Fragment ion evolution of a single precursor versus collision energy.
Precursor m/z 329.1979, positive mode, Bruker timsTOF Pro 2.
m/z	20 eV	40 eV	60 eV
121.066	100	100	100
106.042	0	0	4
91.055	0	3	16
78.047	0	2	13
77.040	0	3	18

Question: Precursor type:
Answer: [M+H]+
Question: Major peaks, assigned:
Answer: 121.066 C8H9O+, 91.055 C7H7+, 78.047 C6H6+, 77.040 C6H5+
Question: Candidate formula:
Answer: C18H24N4O2
Question: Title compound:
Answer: 1-(3-cyclopropyl-1,2,4-oxadiazol-5-yl)-4-[(4-methoxyphenyl)methyl]-1,4-diazepane
Question: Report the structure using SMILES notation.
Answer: COc1ccc(CN2CCCN(c3nc(C4CC4)no3)CC2)cc1
